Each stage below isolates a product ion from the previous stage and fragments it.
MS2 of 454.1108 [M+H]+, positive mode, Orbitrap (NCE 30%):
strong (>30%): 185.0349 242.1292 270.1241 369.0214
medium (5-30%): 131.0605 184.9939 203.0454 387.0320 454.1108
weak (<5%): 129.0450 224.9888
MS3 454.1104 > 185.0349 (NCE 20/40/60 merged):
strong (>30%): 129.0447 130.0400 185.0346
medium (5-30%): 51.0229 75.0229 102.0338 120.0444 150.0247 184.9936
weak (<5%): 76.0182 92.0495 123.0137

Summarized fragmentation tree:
C22H21ClN5O2S+ -(C12H16ClN3S)-> C10H5N2O2+
Formula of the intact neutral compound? C22H20ClN5O2S. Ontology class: Organoheterocyclic compounds > Benzopyrazoles > Indazoles. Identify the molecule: N~1~-(6-CHLORO-1,3-BENZOTHIAZOL-2-YL)-2-[3-(PIPERIDINOCARBONYL)-1H-INDAZOL-1-YL]ACETAMIDE. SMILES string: c1ccc2c(C(=O)N3CCCCC3)nn(CC(=O)Nc3nc4ccc(Cl)cc4s3)c2c1.
